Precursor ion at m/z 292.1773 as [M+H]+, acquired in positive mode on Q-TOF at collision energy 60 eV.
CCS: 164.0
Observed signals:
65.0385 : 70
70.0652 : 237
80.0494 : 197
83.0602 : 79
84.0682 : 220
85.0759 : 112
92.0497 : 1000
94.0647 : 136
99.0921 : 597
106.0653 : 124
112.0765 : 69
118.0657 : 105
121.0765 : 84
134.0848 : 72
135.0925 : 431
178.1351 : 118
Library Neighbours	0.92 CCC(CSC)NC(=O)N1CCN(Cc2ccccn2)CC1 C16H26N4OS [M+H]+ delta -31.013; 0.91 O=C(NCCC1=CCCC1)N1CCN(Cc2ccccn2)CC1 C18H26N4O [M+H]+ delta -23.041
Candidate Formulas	C14H21N5O2 (+1.7 ppm), C14H29NOS2 (+3.3 ppm), C9H22ClN9 (+4.7 ppm); 9 CHNOPSFCl formulas within 10 ppm
Formula	C14H21N5O2
Precursor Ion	C14H22N5O2+
Smiles	NC(=O)NCCC(=O)N1CCN(Cc2ccccn2)CC1
